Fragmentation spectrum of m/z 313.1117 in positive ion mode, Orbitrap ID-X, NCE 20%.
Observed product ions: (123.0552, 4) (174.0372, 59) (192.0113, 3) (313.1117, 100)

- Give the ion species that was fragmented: [M+H]+
- Calculate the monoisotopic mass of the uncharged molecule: 312.1045
- Based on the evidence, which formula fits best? C16H16N4OS
- Which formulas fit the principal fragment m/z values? 174.0372 C10H8NS+, 123.0552 C6H7N2O+
- Structure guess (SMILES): Cc1cc(C(=O)NCc2cccnc2-c2ccsc2)n(C)n1
